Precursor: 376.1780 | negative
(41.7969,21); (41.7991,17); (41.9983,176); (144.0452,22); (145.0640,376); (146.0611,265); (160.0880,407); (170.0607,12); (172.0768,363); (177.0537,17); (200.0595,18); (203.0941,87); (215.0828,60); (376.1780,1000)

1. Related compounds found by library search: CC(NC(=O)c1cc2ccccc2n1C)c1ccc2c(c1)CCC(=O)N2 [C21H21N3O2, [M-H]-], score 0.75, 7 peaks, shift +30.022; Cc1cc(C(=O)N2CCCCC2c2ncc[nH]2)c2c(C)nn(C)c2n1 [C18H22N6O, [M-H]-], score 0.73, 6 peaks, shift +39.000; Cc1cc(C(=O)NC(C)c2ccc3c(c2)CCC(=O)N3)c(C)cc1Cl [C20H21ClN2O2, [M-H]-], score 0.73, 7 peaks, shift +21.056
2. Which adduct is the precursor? [M-H]-
3. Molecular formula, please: C21H23N5O2
4. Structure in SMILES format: Cc1nc2c(cc1C(=O)NC(C)c1ccc3c(c1)CCC(=O)N3)c(C)nn2C
5. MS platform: Orbitrap ID-X
6. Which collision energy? stepped or merged NCE 20/30/60
